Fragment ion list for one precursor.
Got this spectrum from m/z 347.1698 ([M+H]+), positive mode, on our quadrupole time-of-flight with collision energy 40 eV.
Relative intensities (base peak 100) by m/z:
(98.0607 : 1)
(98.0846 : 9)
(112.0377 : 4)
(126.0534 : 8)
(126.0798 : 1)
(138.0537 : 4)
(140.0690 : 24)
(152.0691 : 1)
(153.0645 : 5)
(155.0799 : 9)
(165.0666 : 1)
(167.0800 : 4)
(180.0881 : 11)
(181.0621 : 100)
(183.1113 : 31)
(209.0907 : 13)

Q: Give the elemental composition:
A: C15H21F3N4O2
Q: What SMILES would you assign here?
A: Cc1noc(C2CC2)c1NC(=O)N1CCCN(CC(F)(F)F)CC1
